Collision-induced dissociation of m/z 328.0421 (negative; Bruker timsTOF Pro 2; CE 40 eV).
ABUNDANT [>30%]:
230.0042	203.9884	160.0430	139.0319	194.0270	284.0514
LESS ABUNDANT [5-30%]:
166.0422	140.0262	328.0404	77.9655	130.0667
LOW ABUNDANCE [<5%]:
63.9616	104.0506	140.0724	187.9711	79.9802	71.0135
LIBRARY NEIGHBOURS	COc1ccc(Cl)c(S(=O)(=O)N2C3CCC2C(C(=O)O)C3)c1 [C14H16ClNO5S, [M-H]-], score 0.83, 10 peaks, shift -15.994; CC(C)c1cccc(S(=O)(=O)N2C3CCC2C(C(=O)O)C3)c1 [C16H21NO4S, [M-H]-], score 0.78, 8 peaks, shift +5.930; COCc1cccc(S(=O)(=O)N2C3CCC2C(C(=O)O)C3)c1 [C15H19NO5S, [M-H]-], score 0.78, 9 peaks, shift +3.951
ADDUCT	[M-H]-
CANDIDATE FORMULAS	C14H16ClNO4S (+1.6 ppm), C16H7N7S (+3.1 ppm), C10H9F2N7O2S (-3.9 ppm), C9H16NO10P (-5.5 ppm); 87 CHNOPSFCl formulas within 10 ppm
FORMULA	C14H16ClNO4S
PRECURSOR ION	C14H15ClNO4S-
FRAGMENTS	230.0042 C9H9ClNO2S-, 203.9884 C7H7ClNO2S-, 160.0430 C6H10NO2S-
SMILES	Cc1ccc(Cl)c(S(=O)(=O)N2C3CCC2C(C(=O)O)C3)c1
